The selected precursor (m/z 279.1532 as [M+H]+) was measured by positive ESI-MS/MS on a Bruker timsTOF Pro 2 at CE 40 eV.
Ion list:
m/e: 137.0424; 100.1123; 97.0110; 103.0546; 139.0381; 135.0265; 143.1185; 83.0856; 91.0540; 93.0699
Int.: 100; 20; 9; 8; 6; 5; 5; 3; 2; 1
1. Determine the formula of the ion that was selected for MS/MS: C15H23N2OS+
2. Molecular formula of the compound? C15H22N2OS
3. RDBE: 6
4. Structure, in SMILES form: CCC1(CNC(=O)NC2CCCc3sccc32)CC1
5. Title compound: 3-[(1-ethylcyclopropyl)methyl]-1-(4,5,6,7-tetrahydro-1-benzothiophen-4-yl)urea
